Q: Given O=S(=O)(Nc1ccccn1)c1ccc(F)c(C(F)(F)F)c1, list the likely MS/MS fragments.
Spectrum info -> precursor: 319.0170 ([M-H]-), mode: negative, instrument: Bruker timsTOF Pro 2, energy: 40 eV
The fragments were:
mz,intensity
91.0305,94
93.0462,580
178.0290,488
179.0129,89
195.0368,102
202.0291,75
215.0414,70
228.0443,141
234.0415,70
235.0493,59
253.0400,97
255.0558,999
Ion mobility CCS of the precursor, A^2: 159.2
